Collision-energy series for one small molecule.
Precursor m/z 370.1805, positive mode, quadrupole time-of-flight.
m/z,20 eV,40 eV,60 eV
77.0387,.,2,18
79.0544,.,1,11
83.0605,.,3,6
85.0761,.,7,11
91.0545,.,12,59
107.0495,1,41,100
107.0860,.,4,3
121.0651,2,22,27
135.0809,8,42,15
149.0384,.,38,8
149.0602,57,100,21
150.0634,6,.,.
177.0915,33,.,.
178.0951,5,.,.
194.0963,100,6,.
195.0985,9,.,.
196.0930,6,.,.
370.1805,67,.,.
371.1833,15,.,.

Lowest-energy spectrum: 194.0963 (C14H12N+) on top. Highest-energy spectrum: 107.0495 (C7H7O+) on top.
Precursor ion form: [M+H]+
Major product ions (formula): 194.0963 C14H12N+; 177.0915 C11H13O2+; 149.0602 C9H9O2+; 135.0809 C9H11O+; 121.0651 C8H9O+; 107.0495 C7H7O+; 91.0545 C7H7+; 85.0761 C4H9N2+
State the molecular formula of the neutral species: C17H27N3O4S
Resolved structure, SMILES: CCOc1ccccc1CCC(=O)N1CCN(S(=O)(=O)N(C)C)CC1
